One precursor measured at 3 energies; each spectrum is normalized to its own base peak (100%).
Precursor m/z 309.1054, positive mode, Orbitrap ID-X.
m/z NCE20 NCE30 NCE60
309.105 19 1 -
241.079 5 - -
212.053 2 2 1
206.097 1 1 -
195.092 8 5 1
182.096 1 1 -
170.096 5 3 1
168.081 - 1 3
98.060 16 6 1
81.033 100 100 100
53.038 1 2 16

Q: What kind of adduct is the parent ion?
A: [M+H]+
Q: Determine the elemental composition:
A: C18H16N2OS
Q: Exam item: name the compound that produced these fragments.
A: 1-(biphenyl-4-yl)-3-(furan-2-ylmethyl)thiourea
Q: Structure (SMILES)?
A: S=C(NCc1ccco1)Nc1ccc(-c2ccccc2)cc1
